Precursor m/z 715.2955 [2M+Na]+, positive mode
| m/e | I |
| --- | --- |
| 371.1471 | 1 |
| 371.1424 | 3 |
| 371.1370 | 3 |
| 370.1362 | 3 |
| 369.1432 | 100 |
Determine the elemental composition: C16H24F2N2O2S. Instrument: Bruker timsTOF Pro 2. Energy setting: 60 eV. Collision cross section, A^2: 258.5.
